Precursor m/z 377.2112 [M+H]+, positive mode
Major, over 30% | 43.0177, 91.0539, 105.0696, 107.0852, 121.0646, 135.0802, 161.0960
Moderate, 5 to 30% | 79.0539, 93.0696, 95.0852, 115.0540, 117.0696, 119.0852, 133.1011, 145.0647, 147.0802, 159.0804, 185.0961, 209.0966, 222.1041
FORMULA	C22H29FO4
RDBE	8
CLASS	Lipids and lipid-like molecules > Steroids and steroid derivatives > Pregnane steroids
NAME	fluorometholone
SMILES	C1(C)CC2C3CCC(O)(C(C)=O)C3(C)CC(O)C2(F)C2(C)C=CC(=O)C=C12
INSTRUMENT	Orbitrap ID-X
COLLISION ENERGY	NCE 60%
